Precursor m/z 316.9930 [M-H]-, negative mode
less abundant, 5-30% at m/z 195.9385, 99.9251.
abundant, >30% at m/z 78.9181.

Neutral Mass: 318.0004
Formula: C14H11BrN2O2
Class: Indolines
Smiles: n1ccccc1CC1(O)C(=O)Nc2ccc(Br)cc21
Instrument: Orbitrap ID-X
Collision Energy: 60% (normalized)
